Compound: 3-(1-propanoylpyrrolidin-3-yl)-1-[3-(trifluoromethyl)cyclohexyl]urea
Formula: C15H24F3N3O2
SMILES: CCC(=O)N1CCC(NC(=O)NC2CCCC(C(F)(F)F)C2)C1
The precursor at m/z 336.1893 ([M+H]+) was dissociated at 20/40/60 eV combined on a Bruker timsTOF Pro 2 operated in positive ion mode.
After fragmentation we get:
high (above 30% of base peak): 143.118 [C7H15N2O+] 87.092 [C4H11N2+]
mid (5-30%): 336.190 [C15H25F3N3O2+] 70.066 [C4H8N+] 113.071 [C5H9N2O+] 169.098 [C8H13N2O2+]
low (below 5%): 131.067 [C7H9F2+] 111.061 [C7H8F+] 168.100 [C7H13F3N+] 280.163 [C12H21F3N3O+] 126.092 [C7H12NO+] 109.045
CCS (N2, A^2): 179.9
